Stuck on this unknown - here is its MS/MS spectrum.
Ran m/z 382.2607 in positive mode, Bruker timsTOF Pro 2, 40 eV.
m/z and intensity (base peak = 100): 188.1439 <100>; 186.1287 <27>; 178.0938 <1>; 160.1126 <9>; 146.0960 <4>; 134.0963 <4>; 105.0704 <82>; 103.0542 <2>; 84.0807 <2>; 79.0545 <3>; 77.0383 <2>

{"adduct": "[M+H]+", "formula": "C22H31N5O", "smiles": "Cn1cc(C2NC(=O)CCC2NC2CCN(CCc3ccccc3)CC2)cn1"}
